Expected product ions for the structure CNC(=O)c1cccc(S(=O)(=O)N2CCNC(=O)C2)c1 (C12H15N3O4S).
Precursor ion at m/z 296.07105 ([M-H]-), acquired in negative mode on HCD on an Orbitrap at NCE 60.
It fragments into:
- [63.96230,17] O2S-
- [64.97012,12] HO2S-
- [93.03471,2]
- [99.05655,5] C4H7N2O-
- [134.06137,100] C8H8NO-
- [141.00185,8] C6H5O2S-
- [150.05638,7]
- [163.01916,3]
- [198.02345,4] C8H8NO3S-
